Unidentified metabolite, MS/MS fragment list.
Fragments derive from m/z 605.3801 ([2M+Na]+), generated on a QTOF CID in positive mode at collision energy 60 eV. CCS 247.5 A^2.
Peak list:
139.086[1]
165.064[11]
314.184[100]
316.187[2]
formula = C16H25N3O2
smiles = CC(CCc1ccccc1)NC(=O)NCC(C)(C)C(N)=O
